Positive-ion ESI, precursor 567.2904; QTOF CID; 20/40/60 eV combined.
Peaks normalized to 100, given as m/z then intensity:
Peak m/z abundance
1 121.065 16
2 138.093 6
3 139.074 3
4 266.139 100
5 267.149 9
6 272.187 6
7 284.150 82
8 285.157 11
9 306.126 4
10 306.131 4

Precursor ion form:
[2M+H]+
What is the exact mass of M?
283.1420
Elemental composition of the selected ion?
C28H43N2O10+
Write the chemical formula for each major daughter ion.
284.150 C14H22NO5+, 266.139 C14H20NO4+, 139.074 C8H11O2+, 138.093 C8H12NO+, 121.065 C8H9O+
Which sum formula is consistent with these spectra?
C14H21NO5
Structure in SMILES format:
CC1OCCOC1C(=O)NC1C2CCC(C2)C1C(=O)O
